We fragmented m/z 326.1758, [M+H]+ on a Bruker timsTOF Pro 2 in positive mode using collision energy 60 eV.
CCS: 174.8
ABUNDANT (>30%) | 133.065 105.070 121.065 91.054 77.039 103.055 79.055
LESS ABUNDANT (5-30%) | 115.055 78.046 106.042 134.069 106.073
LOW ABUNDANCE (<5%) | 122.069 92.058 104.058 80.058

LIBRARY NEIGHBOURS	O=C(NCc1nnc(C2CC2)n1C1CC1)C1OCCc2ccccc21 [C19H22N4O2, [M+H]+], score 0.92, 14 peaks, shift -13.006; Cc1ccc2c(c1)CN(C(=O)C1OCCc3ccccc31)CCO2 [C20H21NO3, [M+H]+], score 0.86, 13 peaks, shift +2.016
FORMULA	C20H23NO3
FRAGMENTS	133.065 C9H9O+; 121.065 C8H9O+; 105.070 C8H9+
DIAGNOSTIC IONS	91.054 = benzyl/tropylium; 77.039 = phenyl
SMILES	COc1cccc(CN(C)C(=O)CC2OCCc3ccccc32)c1
